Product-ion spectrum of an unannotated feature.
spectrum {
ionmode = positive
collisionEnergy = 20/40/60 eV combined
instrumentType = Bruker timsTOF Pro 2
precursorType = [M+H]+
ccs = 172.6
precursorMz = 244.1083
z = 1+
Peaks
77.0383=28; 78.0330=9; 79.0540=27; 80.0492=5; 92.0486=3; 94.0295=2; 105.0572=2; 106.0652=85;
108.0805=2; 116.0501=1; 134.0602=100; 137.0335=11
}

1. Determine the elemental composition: C13H13N3O2
2. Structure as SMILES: O=C(NC1CCCc2occc21)c1cnccn1
